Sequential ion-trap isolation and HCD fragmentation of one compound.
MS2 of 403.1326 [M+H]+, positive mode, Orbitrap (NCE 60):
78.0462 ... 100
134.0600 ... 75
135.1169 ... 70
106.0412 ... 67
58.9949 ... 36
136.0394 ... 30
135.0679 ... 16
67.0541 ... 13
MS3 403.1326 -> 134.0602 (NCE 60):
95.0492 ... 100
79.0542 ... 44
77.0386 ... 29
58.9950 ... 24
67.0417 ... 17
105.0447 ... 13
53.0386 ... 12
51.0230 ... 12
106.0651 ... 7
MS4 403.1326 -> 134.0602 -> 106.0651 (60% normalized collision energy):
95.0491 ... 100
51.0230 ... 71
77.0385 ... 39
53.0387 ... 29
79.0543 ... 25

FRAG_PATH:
C20H23N2O5S+ -(C12H15NO4S)-> C8H8NO+ -(CO)-> C7H8N+
{"formula": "C20H22N2O5S", "smiles": "O=C(OCC)C1CSC(Cc2ccc(OCc3ccc([N+](=O)[O-])cc3)cc2)N1"}
